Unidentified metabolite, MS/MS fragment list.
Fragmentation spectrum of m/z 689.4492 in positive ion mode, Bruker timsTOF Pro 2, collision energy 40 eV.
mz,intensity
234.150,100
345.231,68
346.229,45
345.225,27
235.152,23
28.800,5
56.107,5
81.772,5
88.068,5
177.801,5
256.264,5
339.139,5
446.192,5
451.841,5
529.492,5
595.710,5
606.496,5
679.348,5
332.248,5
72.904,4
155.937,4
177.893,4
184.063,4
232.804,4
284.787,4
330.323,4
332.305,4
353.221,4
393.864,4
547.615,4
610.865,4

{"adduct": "[2M+H]+", "formula": "C19H28N4O2", "smiles": "CCn1c(C)nnc1CN(Cc1cccc(O)c1)C1CCC(O)CC1"}
